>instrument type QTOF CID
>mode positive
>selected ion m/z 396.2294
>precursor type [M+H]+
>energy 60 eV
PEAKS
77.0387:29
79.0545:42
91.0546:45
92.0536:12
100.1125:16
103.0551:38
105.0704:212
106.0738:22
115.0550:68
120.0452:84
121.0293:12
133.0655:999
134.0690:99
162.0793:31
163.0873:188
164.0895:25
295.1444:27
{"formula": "C23H29N3O3", "groups": "amide, tertiary amine, benzene ring", "smiles": "CCN(CC)CCNC(=O)c1ccc(NC(=O)C2OCCc3ccccc32)cc1"}
